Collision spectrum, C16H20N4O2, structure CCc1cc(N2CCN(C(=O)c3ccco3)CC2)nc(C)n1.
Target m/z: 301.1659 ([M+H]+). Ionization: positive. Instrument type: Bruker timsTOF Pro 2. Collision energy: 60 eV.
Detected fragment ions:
+++ [over 30%]: 95.0137 [C5H3O2+]
++ [5 to 30%]: 164.0716 [C9H10NO2+] 150.1031 [C8H12N3+]
+ [up to 5%]: 123.0923 [C7H11N2+] 164.1189 [C9H14N3+] 136.1001 [C8H12N2+] 107.0609 [C6H7N2+] 122.0844 [C7H10N2+] 137.1075 [C8H13N2+] 97.0770 [C5H9N2+] 80.0507 [C5H6N+] 108.0688 [C6H8N2+]
CCS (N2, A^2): 176.3
